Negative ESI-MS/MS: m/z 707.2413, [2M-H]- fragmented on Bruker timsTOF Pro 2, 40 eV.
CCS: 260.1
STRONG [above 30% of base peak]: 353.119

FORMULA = C19H19ClN4O
PRECURSOR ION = C38H37Cl2N8O2-
